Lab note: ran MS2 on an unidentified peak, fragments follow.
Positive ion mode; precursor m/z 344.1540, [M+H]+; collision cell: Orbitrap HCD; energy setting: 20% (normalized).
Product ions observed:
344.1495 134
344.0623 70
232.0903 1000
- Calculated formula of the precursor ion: C17H22N5OS+
- Neutral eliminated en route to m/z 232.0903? C5H8N2O
- Formula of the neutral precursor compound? C17H21N5OS
- Which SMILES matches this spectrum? N1(Cc2nc(C(C)C)no2)CCN(c2nsc3ccccc23)CC1
- Name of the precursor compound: 3-(4-{[3-(propan-2-yl)-1,2,4-oxadiazol-5-yl]methyl}piperazin-1-yl)-1,2-benzothiazole
